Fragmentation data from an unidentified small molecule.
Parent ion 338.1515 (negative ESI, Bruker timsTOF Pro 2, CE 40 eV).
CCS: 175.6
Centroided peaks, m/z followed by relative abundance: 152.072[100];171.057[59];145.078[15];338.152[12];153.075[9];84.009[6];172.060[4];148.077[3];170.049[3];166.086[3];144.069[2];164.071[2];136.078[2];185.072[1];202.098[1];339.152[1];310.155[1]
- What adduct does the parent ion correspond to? [M-H]-
- Elemental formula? C19H21N3O3
- Elucidated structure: C1CCC2C(=O)N(CC(=O)Nc3ccc4[nH]c(C)cc4c3)C(=O)C2C1
- Proposed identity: 2-(1,3-dioxo-octahydro-1H-isoindol-2-yl)-N-(2-methyl-1H-indol-5-yl)acetamide
